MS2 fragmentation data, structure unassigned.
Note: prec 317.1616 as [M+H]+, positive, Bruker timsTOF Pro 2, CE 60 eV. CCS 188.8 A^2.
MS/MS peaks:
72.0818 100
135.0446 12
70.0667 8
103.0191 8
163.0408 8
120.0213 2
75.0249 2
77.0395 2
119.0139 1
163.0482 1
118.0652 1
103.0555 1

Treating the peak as [M+H]+ leaves a neutral of 317.1616 - 1.0073 = 316.1543 Da.
My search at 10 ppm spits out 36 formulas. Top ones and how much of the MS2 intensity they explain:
C9H20N10OS +0.3 ppm, 99%
C16H20N4O3 +2.5 ppm, 100%
C10H21N8O2P +5.7 ppm, 99%
The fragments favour C16H20N4O3 (+2.5 ppm; RDBE 9).
Fragment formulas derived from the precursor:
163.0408 C9H7O3+, loss of C7H14N4
135.0446 C8H7O2+, loss of C8H14N4O
103.0191 C7H3O+, loss of C9H18N4O2
72.0818 C4H10N+, loss of C12H11N3O3
70.0667 C4H8N+, loss of C12H13N3O3
Pieces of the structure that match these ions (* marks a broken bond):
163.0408 *C(=O)c1ccc(C(=O)OC)cc1
135.0446 *c1ccc(C(=O)OC)cc1
72.0818 *CCN(C)C
70.0667 *CCN(C)C
Best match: COC(=O)c1ccc(C(=O)Nc2cnn(CCN(C)C)c2)cc1 [C16H20N4O3]
